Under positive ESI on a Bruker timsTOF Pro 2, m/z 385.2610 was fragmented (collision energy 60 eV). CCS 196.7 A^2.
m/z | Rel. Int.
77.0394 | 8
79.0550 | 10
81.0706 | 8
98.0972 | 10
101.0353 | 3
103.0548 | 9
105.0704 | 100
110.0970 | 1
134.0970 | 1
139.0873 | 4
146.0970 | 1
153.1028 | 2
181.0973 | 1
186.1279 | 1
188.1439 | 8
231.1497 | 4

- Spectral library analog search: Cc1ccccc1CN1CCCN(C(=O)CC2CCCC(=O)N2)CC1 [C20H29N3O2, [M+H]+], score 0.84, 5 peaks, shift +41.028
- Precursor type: [M+H]+
- Monoisotopic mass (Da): 384.2525
- Based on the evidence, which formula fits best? C22H32N4O2
- Which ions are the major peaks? 105.0704 C8H9+, 98.0972 C6H12N+, 79.0550 C6H7+
- Any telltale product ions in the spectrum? 77.0394 = phenyl
- Any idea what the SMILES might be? C1(NC(=O)N2CC(=O)NC3CCCCC32)CCN(CCc2ccccc2)CC1
